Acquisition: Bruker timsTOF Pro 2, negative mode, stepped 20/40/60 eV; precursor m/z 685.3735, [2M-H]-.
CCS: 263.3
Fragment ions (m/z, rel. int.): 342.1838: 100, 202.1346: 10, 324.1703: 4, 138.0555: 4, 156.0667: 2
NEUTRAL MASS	343.1896
FORMULA	C19H25N3O3
GROUPS	carboxylic acid; amide; benzene ring; imidazole
SMILES	CCC(C)C(NC(=O)C1CCC(C(=O)O)C1)c1nc2ccccc2[nH]1
